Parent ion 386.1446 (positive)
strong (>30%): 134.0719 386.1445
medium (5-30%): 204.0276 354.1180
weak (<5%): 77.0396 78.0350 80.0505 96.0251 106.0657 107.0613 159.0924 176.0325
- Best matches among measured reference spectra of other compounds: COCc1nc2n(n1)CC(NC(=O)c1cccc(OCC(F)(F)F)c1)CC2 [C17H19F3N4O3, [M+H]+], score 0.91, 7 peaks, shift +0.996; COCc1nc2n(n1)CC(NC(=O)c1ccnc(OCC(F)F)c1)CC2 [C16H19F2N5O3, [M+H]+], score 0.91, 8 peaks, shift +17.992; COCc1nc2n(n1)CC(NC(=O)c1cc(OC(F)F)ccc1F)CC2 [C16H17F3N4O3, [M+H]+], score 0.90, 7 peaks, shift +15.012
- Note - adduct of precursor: [M+H]+
- Molecular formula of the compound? C16H18F3N5O3
- Give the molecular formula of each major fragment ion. 354.1180 C15H15F3N5O2+, 204.0276 C8H5F3NO2+
- Count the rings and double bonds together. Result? 9
- Substructure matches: amide, methoxy, pyridine, trifluoromethyl
- In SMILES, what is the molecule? COCc1nc2n(n1)CC(NC(=O)c1cccnc1OCC(F)(F)F)CC2
- Instrument: Bruker timsTOF Pro 2
- Collision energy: stepped 20/40/60 eV
- Collision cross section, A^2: 183.2
